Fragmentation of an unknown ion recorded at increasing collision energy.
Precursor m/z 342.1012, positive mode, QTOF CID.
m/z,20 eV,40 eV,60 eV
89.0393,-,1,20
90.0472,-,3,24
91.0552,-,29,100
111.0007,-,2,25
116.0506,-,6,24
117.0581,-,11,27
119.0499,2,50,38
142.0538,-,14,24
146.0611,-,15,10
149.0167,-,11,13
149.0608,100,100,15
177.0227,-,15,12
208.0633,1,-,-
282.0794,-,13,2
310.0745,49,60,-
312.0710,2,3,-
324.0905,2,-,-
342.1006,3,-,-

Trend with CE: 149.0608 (C9H9O2+) dominant early, 91.0552 (C7H7+) dominant late.
Adduct:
[M+H]+
Identify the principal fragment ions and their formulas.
310.0745 C17H13ClN3O+; 282.0794 C16H13ClN3+; 177.0227 C9H6ClN2+; 149.0608 C9H9O2+; 146.0611 C9H8NO+; 119.0499 C8H7O+; 117.0581 C8H7N+; 116.0506 C8H6N+
From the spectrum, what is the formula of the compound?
C18H16ClN3O2
Structure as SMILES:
COCc1ccccc1C(=O)Nc1ccn(-c2ccccc2Cl)n1
